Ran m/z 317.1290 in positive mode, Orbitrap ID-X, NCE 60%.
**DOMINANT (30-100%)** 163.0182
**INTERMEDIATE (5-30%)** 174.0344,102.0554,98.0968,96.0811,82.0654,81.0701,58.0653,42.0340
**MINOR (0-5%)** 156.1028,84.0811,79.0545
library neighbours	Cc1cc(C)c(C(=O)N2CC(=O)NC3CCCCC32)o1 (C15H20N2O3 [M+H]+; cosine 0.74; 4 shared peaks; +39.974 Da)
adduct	[M+H]+
formula	C12H20N4O4S
precursor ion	C12H21N4O4S+
fragments	174.0344 C5H8N3O2S+; 102.0554 C4H8NO2+; 98.0968 C6H12N+; 96.0811 C6H10N+; 82.0654 C5H8N+; 81.0701 C6H9+; 58.0653 C3H8N+; 42.0340 C2H4N+
groups	methoxy; sulfonamide; carbamate; piperidine; imidazole
smiles	COC(=O)N1CCC(CNS(=O)(=O)c2cn(C)cn2)CC1
